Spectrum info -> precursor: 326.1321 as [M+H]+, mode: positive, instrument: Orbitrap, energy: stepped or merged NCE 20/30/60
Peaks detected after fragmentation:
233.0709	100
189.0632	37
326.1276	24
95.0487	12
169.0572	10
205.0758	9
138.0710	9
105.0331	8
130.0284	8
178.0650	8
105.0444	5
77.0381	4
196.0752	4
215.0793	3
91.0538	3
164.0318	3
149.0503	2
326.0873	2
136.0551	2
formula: C18H19N3OS
smiles: COc1ccc(NC(=S)NCCc2c[nH]c3ccccc23)cc1
